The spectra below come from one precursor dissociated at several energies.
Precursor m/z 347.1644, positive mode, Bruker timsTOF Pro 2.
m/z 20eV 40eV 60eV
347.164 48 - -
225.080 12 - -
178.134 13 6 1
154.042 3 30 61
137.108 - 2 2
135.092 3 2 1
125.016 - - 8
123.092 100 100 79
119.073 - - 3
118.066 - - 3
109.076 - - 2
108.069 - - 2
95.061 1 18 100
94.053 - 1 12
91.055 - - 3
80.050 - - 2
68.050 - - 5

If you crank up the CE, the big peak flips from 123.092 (C7H11N2+) to 95.061 (C5H7N2+).
Identify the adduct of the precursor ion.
[M+H]+
Assigned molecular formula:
C18H23ClN4O
Please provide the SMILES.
CCn1cnc2c1CCN(C(C)C(=O)Nc1cccc(Cl)c1C)C2
